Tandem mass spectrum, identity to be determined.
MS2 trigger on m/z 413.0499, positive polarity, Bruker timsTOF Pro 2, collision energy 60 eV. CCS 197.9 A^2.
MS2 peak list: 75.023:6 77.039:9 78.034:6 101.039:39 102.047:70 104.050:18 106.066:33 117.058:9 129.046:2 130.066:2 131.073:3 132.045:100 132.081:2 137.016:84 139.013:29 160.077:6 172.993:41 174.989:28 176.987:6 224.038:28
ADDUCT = [M+H]+
FORMULA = C18H18Cl2N2O3S
NAME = N-[2-(2,4-dichlorophenyl)ethyl]-4-(1,1-dioxo-1lambda6,2-thiazolidin-2-yl)benzamide
SMILES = O=C(NCCc1ccc(Cl)cc1Cl)c1ccc(N2CCCS2(=O)=O)cc1
